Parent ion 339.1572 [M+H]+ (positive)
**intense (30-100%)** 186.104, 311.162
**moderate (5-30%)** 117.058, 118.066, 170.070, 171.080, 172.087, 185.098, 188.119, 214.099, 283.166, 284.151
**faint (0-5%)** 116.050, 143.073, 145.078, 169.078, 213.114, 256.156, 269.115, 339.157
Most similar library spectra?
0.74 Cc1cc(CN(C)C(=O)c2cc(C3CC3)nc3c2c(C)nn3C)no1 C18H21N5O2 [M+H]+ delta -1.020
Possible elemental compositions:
C11H24Cl2N8 (-0.5 ppm), C17H18N6O2 (+2.4 ppm), C13H23FN2O7 (+2.9 ppm), C12H19ClN10 (+4.9 ppm), C18H27O2PS (+8.8 ppm); 55 CHNOPSFCl formulas within 10 ppm
Elemental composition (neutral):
C17H18N6O2
Fragment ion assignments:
311.162 C16H19N6O+; 214.099 C12H12N3O+; 186.104 C11H12N3+
Predicted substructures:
amide; pyridine; pyrazole
What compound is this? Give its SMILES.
n1c(C2CC2)cc(C(=O)Nc2nccn(C)c2=O)c2c(C)nn(C)c12
Library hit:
6-cyclopropyl-1,3-dimethyl-N-(4-methyl-3-oxo-3,4-dihydropyrazin-2-yl)-1H-pyrazolo[3,4-b]pyridine-4-carboxamide
Instrument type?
Bruker timsTOF Pro 2
Which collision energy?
40 eV
Collision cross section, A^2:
183.8
